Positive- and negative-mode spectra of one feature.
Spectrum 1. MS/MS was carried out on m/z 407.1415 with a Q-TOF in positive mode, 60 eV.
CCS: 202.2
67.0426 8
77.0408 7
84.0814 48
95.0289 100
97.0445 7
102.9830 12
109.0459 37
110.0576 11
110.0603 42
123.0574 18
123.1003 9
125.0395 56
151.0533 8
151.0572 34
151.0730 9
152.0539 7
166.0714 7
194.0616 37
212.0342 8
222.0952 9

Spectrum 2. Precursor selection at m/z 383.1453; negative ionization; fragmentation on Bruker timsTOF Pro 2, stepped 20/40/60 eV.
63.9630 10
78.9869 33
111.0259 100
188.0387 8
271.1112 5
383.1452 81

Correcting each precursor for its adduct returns 384.1523 from 407.1415 as [M+Na]+, 384.1526 from 383.1453 as [M-H]-.
Question: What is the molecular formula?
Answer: C18H25FN2O4S
Question: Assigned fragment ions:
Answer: from the [M+Na]+ precursor, 125.0395 C5H10NaS+; 110.0603 C6H8NO+; 110.0576 C4H9NNaO+; 95.0289 C6H4F+; 84.0814 C5H10N+
Question: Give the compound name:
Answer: 4-(4-fluorophenoxy)-N-{[1-(methanesulfonylmethyl)cyclopropyl]methyl}piperidine-1-carboxamide
Question: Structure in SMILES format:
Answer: CS(=O)(=O)CC1(CNC(=O)N2CCC(Oc3ccc(F)cc3)CC2)CC1
